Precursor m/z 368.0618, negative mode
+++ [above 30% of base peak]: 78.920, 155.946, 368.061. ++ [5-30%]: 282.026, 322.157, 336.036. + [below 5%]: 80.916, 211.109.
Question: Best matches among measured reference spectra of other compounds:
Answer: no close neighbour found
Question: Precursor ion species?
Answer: [M-H]-
Question: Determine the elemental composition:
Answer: C15H20BrN3O3
Question: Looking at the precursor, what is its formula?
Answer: C15H19BrN3O3-
Question: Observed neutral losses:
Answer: CH4O (methanol) to 336.036
Question: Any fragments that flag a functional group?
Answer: 78.920 = bromide
Question: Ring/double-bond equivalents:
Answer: 7
Question: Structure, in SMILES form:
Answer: COCCC(=O)N1CCC(NC(=O)c2ccncc2Br)CC1
Question: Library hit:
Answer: 3-bromo-N-[1-(3-methoxypropanoyl)piperidin-4-yl]pyridine-4-carboxamide
Question: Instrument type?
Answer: Bruker timsTOF Pro 2
Question: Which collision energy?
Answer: 20 eV
Question: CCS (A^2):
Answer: 182.3
